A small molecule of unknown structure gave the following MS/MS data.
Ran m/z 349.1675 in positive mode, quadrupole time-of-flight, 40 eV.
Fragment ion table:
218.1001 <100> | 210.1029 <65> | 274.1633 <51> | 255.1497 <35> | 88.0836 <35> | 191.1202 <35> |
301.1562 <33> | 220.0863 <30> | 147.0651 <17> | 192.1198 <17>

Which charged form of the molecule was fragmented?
[M+H]+
Exercise: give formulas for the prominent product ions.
191.1202 C11H15N2O+
State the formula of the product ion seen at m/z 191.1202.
C11H15N2O+
Which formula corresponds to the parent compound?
C20H20N4O2
Compound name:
N-[2-(1H-1,3-benzodiazol-2-yl)phenyl]-7-oxoazepane-2-carboxamide
Any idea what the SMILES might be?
O=C1CCCCC(C(=O)Nc2ccccc2-c2nc3ccccc3[nH]2)N1
